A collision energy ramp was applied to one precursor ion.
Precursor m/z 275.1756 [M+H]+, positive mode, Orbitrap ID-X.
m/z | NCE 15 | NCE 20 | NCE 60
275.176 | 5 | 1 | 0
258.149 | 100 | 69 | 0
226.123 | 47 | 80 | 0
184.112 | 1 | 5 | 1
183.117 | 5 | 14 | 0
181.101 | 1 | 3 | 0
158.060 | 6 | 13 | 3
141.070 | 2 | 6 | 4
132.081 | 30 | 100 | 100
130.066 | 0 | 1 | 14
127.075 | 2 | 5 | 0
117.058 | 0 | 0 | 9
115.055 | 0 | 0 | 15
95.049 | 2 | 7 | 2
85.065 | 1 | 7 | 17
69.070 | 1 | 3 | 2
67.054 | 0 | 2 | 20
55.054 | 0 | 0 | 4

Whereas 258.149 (C16H20NO2+) is the most intense fragment under gentle conditions, 132.081 (C9H10N+) prevails under harsh ones.
Q: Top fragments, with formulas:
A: 258.149 C16H20NO2+; 226.123 C15H16NO+; 158.060 C10H8NO+; 132.081 C9H10N+; 130.066 C9H8N+; 115.055 C9H7+; 85.065 C5H9O+; 67.054 C5H7+
Q: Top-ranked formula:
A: C16H22N2O2
Q: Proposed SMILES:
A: COC1(CC(=O)NC2Cc3ccccc3C2N)CCC1
